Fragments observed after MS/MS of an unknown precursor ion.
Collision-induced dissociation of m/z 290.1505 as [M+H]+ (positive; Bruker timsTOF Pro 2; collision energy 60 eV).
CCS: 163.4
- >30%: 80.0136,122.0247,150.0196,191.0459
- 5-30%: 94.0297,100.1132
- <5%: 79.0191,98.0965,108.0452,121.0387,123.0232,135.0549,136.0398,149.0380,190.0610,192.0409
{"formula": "C15H19N3O3", "smiles": "Cc1oc2ncn(C)c(=O)c2c1C(=O)N1CCCCCC1", "name": "5-(azepane-1-carbonyl)-3,6-dimethyl-3H,4H-furo[2,3-d]pyrimidin-4-one"}
